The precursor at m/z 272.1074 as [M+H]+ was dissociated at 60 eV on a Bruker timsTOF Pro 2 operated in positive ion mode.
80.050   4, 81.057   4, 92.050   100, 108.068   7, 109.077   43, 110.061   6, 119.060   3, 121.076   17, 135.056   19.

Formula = C11H17N3O3S
Precursor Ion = C11H18N3O3S+
Fragments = 135.056 C7H7N2O+, 121.076 C7H9N2+, 109.077 C6H9N2+, 108.068 C6H8N2+, 92.050 C6H6N+, 80.050 C5H6N+
Smiles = CCS(=O)(=O)N(C)CC(=O)Nc1ccc(C)cn1
